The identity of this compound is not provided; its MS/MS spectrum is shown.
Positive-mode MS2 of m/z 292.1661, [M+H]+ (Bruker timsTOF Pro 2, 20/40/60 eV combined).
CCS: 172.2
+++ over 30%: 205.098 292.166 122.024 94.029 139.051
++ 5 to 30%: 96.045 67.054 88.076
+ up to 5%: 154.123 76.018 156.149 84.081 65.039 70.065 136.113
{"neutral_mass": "291.1583", "precursor_ion": "C15H22N3O3+", "fragments": "205.098 C11H13N2O2+; 154.123 C9H16NO+; 139.051 C6H7N2O2+; 122.024 C6H4NO2+; 96.045 C5H6NO+; 94.029 C5H4NO+; 88.076 C4H10NO+; 67.054 C5H7+", "formula": "C15H21N3O3", "rdbe": "7", "groups": "amide; phenol; alcohol; tertiary amine; pyridine; pyrrolidine", "smiles": "O=C(NC1CCCC1N1CCC(O)C1)c1cncc(O)c1"}
